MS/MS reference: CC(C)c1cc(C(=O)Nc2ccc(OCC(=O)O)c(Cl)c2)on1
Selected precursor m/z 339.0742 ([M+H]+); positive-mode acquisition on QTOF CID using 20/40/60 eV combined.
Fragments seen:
large (over 30%) | 339.0744 [C15H16ClN2O5+], 293.0695 [C14H14ClN2O3+]
medium (5 to 30%) | 297.0270 [C12H10ClN2O5+], 251.0223 [C11H8ClN2O3+], 156.0219 [C7H7ClNO+], 154.0069 [C7H5ClNO+], 142.0062 [C6H5ClNO+], 138.0550 [C7H8NO2+], 112.0769 [C6H10NO+], 93.0582 [C6H7N+]
small (up to 5%) | 128.0270 [C6H7ClN+], 68.0142 [C3H2NO+]
Collision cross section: 186.6
